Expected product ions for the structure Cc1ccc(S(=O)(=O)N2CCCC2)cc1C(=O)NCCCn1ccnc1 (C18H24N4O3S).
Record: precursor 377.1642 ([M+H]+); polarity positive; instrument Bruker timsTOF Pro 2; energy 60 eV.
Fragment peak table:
- (119.050,100)
- (183.012,45)
- (135.045,33)
- (91.055,24)
- (252.070,18)
- (118.042,17)
- (134.037,16)
- (175.100,13)
